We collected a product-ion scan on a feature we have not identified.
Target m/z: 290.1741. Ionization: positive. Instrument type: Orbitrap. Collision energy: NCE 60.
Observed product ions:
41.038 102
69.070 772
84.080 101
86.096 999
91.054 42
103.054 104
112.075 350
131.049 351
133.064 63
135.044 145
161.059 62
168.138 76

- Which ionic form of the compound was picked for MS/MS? [M+H]+
- Suggest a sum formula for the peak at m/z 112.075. C6H10NO+
- Predicted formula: C17H23NO3
- What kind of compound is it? Organoheterocyclic compounds > Benzodioxoles
- Which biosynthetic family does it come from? Alkaloids / Lysine alkaloids / Piperidine alkaloids
- Which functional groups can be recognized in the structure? amide, benzene ring, piperidine
- Structure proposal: O=C(CCCCc1ccc2c(c1)OCO2)N1CCCCC1
- What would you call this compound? Tetrahydropiperine
